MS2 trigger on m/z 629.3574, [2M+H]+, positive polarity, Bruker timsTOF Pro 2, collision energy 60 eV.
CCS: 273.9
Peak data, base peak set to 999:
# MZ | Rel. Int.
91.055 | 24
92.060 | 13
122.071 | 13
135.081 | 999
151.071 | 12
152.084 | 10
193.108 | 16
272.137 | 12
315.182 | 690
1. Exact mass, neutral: 314.1743
2. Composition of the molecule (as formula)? C17H22N4O2
3. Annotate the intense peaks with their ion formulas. 315.182 C17H23N4O2+, 135.081 C9H11O+
4. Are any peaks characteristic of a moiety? 91.055 = benzyl/tropylium
5. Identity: N-[(4-methoxy-3-methylphenyl)methyl]-N-methyl-5H,6H,7H,8H-[1,2,4]triazolo[4,3-a]pyridine-6-carboxamide
6. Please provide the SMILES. COc1ccc(CN(C)C(=O)C2CCc3nncn3C2)cc1C
